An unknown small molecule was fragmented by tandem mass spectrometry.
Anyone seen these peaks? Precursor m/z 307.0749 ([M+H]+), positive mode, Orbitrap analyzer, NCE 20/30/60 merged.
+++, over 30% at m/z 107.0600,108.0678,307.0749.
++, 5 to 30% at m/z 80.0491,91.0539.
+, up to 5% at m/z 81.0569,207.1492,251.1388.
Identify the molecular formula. C14H14N2O4S. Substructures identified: aniline nitrogen, sulfonamide, benzene ring. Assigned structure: O=S(=O)(Nc1ccc(N)cc1)c1ccc2c(c1)OCCO2.
